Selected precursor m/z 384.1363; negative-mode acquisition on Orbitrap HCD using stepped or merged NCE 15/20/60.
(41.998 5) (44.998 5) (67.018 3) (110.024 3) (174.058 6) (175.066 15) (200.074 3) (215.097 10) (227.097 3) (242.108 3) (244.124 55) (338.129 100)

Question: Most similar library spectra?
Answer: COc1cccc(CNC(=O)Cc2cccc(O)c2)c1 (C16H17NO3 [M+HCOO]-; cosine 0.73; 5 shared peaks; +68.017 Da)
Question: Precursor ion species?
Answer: [M+HCOO]-
Question: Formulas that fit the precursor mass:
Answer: C12H26N3O4PS (-0.2 ppm), C19H18FN3O2 (-0.6 ppm), C12H23F5NO2P (-1.6 ppm), C12H18FN9S (-2.6 ppm), C8H21ClF3N7O2 (-4.8 ppm); 27 CHNOPSFCl formulas within 5 ppm
Question: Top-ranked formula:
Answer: C19H18FN3O2
Question: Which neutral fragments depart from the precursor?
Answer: CH2O2 (formic acid from the adduct) to 338.129
Question: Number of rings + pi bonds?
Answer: 12
Question: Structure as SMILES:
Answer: O=C(c1ccoc1)N1CCCC(c2cc(-c3ccc(F)cc3)n[nH]2)C1
Question: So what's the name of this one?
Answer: 3-[3-(4-FLUOROPHENYL)-1H-PYRAZOL-5-YL]-1-(FURAN-3-CARBONYL)PIPERIDINE
